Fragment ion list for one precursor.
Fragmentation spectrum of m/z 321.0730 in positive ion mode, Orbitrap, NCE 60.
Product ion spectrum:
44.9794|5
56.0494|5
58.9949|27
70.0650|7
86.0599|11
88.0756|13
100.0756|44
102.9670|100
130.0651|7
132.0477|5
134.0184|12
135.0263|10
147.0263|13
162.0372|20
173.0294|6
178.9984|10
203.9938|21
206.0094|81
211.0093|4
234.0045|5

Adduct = [M+H]+
Formula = C15H16N2O2S2
Smiles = C(Sc1nc(-c2ccccc2)cs1)C(=O)N1CCOCC1
